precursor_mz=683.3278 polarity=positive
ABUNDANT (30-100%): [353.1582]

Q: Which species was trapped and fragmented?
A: [2M+Na]+
Q: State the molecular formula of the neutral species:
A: C17H22N4O3
Q: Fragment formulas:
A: 353.1582 C17H22N4NaO3+
Q: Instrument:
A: Bruker timsTOF Pro 2
Q: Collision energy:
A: 20 eV
Q: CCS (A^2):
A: 291.5
